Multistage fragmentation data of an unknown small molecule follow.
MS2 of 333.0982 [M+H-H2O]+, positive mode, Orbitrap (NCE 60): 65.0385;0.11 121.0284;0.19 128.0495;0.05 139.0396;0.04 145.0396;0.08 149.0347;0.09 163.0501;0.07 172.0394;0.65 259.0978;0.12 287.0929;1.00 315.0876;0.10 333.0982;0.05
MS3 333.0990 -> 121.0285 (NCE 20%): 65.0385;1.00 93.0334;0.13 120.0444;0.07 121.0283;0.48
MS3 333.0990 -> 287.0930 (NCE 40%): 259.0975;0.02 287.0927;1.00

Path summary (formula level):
C18H13N4O3+ -(C11H8N4O)-> C7H5O2+
C18H13N4O3+ -(CH2O2)-> C17H11N4O+
formula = C18H14N4O4
class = Benzene and substituted derivatives / Benzoic acids and derivatives
name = Bisanilinopyrimidine, 3q
smiles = O=C(O)c1cccc(Nc2nccc(Nc3ccccc3C(=O)O)n2)c1
